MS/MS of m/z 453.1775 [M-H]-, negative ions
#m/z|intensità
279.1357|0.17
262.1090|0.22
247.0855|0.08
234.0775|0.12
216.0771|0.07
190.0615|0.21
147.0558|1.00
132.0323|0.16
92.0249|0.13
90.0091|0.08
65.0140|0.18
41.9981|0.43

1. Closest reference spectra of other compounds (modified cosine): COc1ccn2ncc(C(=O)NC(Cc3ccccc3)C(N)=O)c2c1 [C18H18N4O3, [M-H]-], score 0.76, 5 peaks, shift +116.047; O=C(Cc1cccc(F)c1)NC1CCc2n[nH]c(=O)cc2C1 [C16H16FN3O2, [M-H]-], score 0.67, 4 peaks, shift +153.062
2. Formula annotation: C24H22N8O2
3. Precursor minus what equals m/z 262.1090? C9H9N3O2
4. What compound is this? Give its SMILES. Cn1c(=O)[nH]c2ccc(C(=O)NCCC3CN(c4ncnc5[nH]ncc45)c4ccccc43)cc21
5. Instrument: Orbitrap ID-X
6. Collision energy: 60% (normalized)
